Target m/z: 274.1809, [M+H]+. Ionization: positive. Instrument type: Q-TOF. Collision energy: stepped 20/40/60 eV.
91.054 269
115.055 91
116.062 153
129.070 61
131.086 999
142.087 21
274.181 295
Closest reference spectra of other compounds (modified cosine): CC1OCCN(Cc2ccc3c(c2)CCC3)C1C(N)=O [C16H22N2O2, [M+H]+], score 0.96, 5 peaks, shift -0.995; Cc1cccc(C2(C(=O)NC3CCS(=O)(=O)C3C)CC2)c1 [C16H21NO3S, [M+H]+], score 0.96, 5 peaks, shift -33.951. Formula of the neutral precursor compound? C17H23NO2. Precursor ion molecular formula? C17H24NO2+. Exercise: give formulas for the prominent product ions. 131.086 C10H11+; 129.070 C10H9+; 116.062 C9H8+; 115.055 C9H7+; 91.054 C7H7+. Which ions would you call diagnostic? 91.054 = benzyl/tropylium. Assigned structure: OC(=O)C1(C)CCN(Cc2ccc3c(c2)CCC3)CC1.
